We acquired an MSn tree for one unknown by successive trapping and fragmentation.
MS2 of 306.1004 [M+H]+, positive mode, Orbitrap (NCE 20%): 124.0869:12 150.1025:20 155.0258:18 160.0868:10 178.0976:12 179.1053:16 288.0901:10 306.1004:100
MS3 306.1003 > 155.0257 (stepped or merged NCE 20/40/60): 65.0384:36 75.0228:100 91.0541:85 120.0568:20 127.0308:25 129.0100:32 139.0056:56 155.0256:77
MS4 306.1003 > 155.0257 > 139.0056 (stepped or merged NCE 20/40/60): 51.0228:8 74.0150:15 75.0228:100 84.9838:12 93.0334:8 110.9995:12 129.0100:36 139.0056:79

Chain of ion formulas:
C15H17ClN3O2+ -(C7H9N3O)-> C8H8ClO+
Q: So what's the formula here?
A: C15H16ClN3O2
Q: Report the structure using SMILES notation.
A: Cc1cc(CNC(=O)C(C)Oc2cccc(Cl)c2)ncn1
